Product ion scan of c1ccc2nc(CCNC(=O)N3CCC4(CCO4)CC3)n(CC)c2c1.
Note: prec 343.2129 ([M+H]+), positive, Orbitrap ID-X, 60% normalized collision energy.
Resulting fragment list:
> 216.1135 100
> 132.0682 61
> 173.1076 45
> 160.0996 41
> 145.0761 29
> 188.0820 15
> 158.0839 3
> 227.0873 3
